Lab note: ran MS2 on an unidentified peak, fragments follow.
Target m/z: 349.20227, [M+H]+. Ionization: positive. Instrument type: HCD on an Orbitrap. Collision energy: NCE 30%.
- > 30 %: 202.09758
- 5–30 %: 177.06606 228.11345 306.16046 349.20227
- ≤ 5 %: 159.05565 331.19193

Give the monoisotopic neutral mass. 348.1950
Deduce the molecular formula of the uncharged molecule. C21H24N4O
What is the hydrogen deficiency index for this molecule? 12
Inferred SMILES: Cc1ccn2cc(C(=O)N3CCN(c4cccc(C)c4C)CC3)nc2c1
